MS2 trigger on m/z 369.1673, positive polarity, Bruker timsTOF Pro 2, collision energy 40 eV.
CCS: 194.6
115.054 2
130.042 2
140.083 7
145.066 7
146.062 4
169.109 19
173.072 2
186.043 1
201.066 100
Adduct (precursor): [M+H]+
How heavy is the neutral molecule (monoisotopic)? 368.1597
Formula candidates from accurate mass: C18H20N6O3 (+0.9 ppm), C15H29FN2O3S2 (-0.9 ppm), C8H21ClF4N10 (+6.8 ppm), C12H24F4N2O6 (+8.1 ppm), C15H21F5N4O (-9.6 ppm); 79 CHNOPSFCl formulas within 10 ppm
Which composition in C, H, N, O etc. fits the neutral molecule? C18H20N6O3
Assign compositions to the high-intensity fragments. 201.066 C11H9N2O2+; 169.109 C7H13N4O+; 140.083 C6H10N3O+
Give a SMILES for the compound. COc1cccc(-c2cc(C(=O)N3CCCC(c4nc(=O)[nH][nH]4)C3)[nH]n2)c1
Structure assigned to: 5-{1-[3-(3-methoxyphenyl)-1H-pyrazole-5-carbonyl]piperidin-3-yl}-2,3-dihydro-1H-1,2,4-triazol-3-one
